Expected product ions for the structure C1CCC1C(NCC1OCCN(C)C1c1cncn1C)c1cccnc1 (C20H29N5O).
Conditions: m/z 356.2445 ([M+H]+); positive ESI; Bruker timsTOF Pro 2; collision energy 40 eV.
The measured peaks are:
Intense [30-100%]	125.0715 [C6H9N2O+]
Moderate [5-30%]	83.0608 [C4H7N2+] 92.0497 [C6H6N+] 146.0968 [C10H12N+] 175.1235 [C11H15N2+] 182.1294 [C9H16N3O+]
Faint [0-5%]	100.0761 [C5H10NO+] 112.0760 [C6H10NO+] 118.0656 [C8H8N+] 119.0729 [C8H9N+]
Ion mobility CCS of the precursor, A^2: 180.3
